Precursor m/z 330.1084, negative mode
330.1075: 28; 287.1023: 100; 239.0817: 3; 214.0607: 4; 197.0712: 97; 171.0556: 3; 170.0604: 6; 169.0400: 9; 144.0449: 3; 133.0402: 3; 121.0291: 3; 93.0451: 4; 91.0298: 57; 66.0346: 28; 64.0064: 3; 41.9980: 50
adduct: [M-H]-
candidate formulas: C12H21F3NO4P (-1.1 ppm), C16H17N3O5 (-3.5 ppm), C14H16F3N3O3 (+3.9 ppm); 27 CHNOPSFCl formulas within 5 ppm
formula: C16H17N3O5
groups: amide; alcohol; benzene ring; pyrimidine
smiles: O=C(Nc1ccn(C2CC(O)C(CO)O2)c(=O)n1)c1ccccc1
name: N4-Benzoyl-2'-deoxycytidine
instrument: Orbitrap ID-X, MSn scans merged into one pseudo-MS2
collision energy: NCE 20/30/40/60 merged
